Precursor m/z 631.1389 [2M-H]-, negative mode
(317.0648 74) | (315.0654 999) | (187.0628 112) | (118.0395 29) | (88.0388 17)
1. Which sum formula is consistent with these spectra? C15H13ClN4O2
2. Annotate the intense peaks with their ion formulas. 315.0654 C15H12ClN4O2-; 187.0628 C9H7N4O-
3. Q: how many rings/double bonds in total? 11
4. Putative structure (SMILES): N#Cc1ccc(NCCNC(=O)c2cc(O)ccc2Cl)nc1
5. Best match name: 2-chloro-N-{2-[(5-cyanopyridin-2-yl)amino]ethyl}-5-hydroxybenzamide
6. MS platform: Bruker timsTOF Pro 2
7. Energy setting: 40 eV
8. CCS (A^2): 240.4
